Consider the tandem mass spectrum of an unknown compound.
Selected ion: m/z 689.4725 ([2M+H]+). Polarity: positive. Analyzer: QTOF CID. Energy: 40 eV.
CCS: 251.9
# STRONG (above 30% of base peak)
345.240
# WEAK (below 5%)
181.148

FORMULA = C18H28N6O
SMILES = Cc1nn(C)c(C)c1CCC(=O)NC1CCc2nnc(C(C)C)n2C1
